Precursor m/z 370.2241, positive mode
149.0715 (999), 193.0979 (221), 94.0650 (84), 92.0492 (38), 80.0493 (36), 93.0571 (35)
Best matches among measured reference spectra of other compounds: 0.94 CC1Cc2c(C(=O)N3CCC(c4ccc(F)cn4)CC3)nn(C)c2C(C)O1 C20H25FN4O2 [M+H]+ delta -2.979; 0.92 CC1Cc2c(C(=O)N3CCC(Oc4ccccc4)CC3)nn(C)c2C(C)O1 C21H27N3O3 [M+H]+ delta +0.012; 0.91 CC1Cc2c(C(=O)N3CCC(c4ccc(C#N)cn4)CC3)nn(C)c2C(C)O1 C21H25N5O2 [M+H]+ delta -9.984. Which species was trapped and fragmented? [M+H]+. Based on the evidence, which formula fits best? C20H27N5O2. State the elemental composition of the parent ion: C20H28N5O2+. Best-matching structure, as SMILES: CC1Cc2c(C(=O)N3CCN(Cc4cccnc4)CC3)nn(C)c2C(C)O1. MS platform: Bruker timsTOF Pro 2. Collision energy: 60 eV. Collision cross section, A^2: 191.6.
